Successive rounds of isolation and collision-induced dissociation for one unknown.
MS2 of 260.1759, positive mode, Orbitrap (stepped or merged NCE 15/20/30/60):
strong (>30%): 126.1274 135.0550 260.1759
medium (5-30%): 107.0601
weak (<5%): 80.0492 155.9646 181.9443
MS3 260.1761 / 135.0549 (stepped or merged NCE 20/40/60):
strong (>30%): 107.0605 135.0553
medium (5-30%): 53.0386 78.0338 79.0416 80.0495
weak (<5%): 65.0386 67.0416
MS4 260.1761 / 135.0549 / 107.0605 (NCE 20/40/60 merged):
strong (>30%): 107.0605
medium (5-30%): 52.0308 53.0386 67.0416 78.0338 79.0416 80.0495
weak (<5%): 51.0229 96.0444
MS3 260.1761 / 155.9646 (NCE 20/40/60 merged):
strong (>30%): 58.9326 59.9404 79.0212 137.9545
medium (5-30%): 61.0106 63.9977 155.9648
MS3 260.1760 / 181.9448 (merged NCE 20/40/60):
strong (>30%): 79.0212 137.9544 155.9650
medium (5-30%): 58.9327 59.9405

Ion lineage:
C15H22N3O+, minus C8H15N gives C7H7N2O+, minus CO gives C6H7N2+
1. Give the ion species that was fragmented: [M+H]+
2. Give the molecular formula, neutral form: C15H21N3O
3. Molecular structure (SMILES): Cc1ccncc1NC(=O)N1CCC2(CCCC2)C1
